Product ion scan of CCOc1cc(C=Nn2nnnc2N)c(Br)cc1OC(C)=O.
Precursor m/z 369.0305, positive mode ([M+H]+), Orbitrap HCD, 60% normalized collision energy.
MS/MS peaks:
**mid** 135.032,135.055,163.062,182.956,225.950 [C8H5BrNO2+]
**high** 43.029,86.046 [CH4N5+],135.067,136.039,150.042,163.050,192.064,200.955 [C7H6BrO2+],213.950,241.980,269.975
